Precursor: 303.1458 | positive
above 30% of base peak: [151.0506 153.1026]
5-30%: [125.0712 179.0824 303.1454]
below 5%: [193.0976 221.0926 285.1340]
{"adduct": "[M+H]+", "candidate_formulas": "C9H24Cl2N6O (-1.1 ppm), C15H18N4O3 (+2.1 ppm), C7H23ClN8OS (-6.2 ppm), C8H23FN6OS2 (+8.8 ppm), C8H23N4O6P (+9.9 ppm); 33 CHNOPSFCl formulas within 10 ppm", "formula": "C15H18N4O3", "smiles": "Cc1ccc(O)c(NC(=O)C2CCOC2c2ccnn2C)n1", "instrument": "Bruker timsTOF Pro 2", "collision_energy": "20 eV", "ccs": "170.0"}
